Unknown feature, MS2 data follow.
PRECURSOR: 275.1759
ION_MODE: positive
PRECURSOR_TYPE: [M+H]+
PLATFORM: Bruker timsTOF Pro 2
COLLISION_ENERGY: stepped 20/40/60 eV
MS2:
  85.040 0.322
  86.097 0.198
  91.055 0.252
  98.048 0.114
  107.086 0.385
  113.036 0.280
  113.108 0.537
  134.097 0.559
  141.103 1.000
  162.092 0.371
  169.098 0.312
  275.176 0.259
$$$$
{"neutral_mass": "274.1681", "precursor_ion": "C16H23N2O2+", "fragments": "141.103 C7H13N2O+, 134.097 C9H12N+, 113.108 C6H13N2+", "diagnostic_ions": "91.055 = benzyl/tropylium, 86.097 = leucine/isoleucine immonium", "formula": "C16H22N2O2", "smiles": "Cc1ccc(C2NC(=O)C(CC(C)C)NC2=O)cc1C"}
